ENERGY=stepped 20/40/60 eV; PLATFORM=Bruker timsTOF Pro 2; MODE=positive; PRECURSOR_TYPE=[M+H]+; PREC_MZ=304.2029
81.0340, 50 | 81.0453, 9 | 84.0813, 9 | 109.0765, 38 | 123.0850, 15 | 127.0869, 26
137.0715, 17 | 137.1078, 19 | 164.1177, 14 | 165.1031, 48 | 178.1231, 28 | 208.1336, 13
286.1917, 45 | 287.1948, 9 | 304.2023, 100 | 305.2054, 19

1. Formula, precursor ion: C17H26N3O2+
2. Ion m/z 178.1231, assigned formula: C11H16NO+
3. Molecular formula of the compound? C17H25N3O2
4. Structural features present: secondary amine; furan; imidazole
5. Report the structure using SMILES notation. CCn1ccnc1C1OCCC1NC(C)CCc1ccco1
6. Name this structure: (2S,3S)-2-(1-ethyl-1H-imidazol-2-yl)-N-[4-(furan-2-yl)butan-2-yl]oxolan-3-amine
